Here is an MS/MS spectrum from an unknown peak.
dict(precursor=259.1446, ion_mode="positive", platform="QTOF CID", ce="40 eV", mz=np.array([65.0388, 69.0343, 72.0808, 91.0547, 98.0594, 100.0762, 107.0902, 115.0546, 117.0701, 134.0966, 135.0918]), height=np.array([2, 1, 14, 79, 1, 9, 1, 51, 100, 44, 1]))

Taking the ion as [M+H-NH3]+, the neutral mass is 259.1446 + 16.0193 = 275.1639 Da.
8 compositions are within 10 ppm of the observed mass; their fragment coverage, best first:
C8H18FN9O +7.4 ppm, 100%
C15H21N3O2 +1.8 ppm, 99%
C12H22FN3O3 -2.4 ppm, 50%
Equal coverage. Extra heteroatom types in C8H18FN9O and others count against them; C15H21N3O2 stands (+1.8 ppm, RDBE 7).
Explained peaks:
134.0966 C9H12N+, loss of C6H7NO2
117.0701 C9H9+, loss of C6H10N2O2
115.0546 C9H7+, loss of C6H12N2O2
100.0762 C5H10NO+, loss of C10H9NO
91.0547 C7H7+, loss of C8H12N2O2; benzyl/tropylium
72.0808 C4H10N+, loss of C11H9NO2
Substructures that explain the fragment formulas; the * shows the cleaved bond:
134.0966 *NC1CC1c1ccccc1
117.0701 *C1CC1c1ccccc1
115.0546 *C1CC1c1ccccc1
100.0762 *CC(C)(C)C(N)=O
The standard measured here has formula C15H21N3O2 and structure CC(C)(CNC(=O)NC1CC1c1ccccc1)C(N)=O.
